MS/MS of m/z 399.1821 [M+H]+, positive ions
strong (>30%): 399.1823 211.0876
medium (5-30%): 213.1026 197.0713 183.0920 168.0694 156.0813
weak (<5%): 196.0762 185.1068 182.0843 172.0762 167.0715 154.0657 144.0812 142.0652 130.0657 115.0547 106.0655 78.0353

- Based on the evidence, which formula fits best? C24H22N4O2
- What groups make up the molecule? amide; lactam; aniline nitrogen; benzene ring; pyridine; pyrrolidine
- Resolved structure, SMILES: O=C1Nc2ccccc2C12CCN(C(=O)c1ccc(N(C)c3ccccc3)nc1)C2
- Chemical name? 1'-{6-[methyl(phenyl)amino]pyridine-3-carbonyl}-1,2-dihydrospiro[indole-3,3'-pyrrolidin]-2-one
- Which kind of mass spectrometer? Bruker timsTOF Pro 2
- Energy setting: stepped 20/40/60 eV
- CCS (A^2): 204.5
